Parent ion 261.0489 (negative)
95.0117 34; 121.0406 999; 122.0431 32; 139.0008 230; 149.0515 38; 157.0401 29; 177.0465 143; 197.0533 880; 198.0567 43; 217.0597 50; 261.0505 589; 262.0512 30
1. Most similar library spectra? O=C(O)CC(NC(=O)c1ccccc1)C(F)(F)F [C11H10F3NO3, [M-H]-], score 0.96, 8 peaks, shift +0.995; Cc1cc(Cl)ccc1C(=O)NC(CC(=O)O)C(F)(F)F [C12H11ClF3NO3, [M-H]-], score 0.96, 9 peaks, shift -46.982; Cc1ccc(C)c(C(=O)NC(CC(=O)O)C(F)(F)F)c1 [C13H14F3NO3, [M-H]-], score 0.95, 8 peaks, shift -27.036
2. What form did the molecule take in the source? [M-H]-
3. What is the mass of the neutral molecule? 262.0565
4. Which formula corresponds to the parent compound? C10H9F3N2O3
5. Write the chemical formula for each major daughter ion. 217.0597 C9H8F3N2O-; 197.0533 C9H7F2N2O-; 177.0465 C9H6FN2O-; 139.0008 C4H2F3O2-; 121.0406 C6H5N2O-; 95.0117 C3H2F3-
6. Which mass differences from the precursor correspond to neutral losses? CO2 (carbon dioxide) to 217.0597
7. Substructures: carboxylic acid; amide; pyridine; trifluoromethyl
8. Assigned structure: O=C(O)CC(NC(=O)c1ccncc1)C(F)(F)F
9. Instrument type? Bruker timsTOF Pro 2
10. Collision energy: 20 eV
11. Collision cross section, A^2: 207.6
